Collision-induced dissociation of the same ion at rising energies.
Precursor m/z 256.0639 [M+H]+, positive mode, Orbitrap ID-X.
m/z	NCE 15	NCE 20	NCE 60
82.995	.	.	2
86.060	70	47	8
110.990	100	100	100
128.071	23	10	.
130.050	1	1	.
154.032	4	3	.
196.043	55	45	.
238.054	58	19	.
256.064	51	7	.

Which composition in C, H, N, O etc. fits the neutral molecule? C11H13NO4S
Assigned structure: O=C(O)CC1COCCN1C(=O)c1cccs1
